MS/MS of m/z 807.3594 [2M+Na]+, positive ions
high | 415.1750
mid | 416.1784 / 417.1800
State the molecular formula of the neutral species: C22H24N4O3
Which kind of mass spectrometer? Bruker timsTOF Pro 2
Energy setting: 40 eV
CCS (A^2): 284.8
